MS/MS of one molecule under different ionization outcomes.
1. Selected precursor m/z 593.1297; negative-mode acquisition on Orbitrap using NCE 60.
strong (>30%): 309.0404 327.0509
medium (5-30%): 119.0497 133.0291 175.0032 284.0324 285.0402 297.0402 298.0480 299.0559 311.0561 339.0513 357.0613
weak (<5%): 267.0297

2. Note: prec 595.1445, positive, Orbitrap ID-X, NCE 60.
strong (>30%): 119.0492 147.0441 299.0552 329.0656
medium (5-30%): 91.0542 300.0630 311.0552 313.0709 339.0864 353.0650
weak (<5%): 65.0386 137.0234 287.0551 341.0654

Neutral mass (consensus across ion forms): 594.1370 from 593.1297 as [M-H]-; 594.1372 from 595.1445 as [M+H]+
Formula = C30H26O13
Fragments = from the [M+H]+ precursor, 329.0656 C17H13O7+; 299.0552 C16H11O6+; 147.0441 C9H7O2+; 119.0492 C8H7O+; 91.0542 C7H7+
Class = Flavonoids
Np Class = Shikimates and Phenylpropanoids / Flavonoids / Flavones
Name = Orientin-2''-O-p-trans-coumarate
Smiles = O=C(C=Cc1ccc(O)cc1)OC1C(c2c(O)cc(O)c3c(=O)cc(-c4ccc(O)c(O)c4)oc23)OC(CO)C(O)C1O
Reported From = Trigonella foenum-graecum
